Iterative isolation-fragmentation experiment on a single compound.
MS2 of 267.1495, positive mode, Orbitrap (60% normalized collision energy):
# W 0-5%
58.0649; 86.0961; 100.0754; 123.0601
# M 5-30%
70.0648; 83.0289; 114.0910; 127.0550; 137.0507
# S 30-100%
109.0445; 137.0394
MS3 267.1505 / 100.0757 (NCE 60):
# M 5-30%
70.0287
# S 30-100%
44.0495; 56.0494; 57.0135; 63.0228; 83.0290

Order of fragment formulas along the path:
C14H20FN2O2+, minus C9H10FNO gives C5H10NO+
Q: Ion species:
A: [M+H]+
Q: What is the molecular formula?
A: C14H19FN2O2
Q: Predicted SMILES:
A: Cc1cc(C(=O)NCC2CN(C)CCO2)ccc1F
